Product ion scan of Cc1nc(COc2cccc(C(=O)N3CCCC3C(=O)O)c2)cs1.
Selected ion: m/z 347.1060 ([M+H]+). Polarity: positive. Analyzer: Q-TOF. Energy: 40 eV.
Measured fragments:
strong (>30%): 112.022 [C5H6NS+] 232.044 [C12H10NO2S+] 204.048 [C11H10NOS+] 163.022 176.054 [C10H10NS+]
medium (5-30%): 121.029 [C7H5O2+] 135.027 191.017 147.045 [C9H7O2+] 70.996
weak (<5%): 91.056 [C7H7+] 158.061 [C10H8NO+] 215.041 [C12H9NOS+] 203.040 [C11H9NOS+] 174.056 [C10H8NO2+] 146.061 [C9H8NO+]
Collision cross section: 174.4
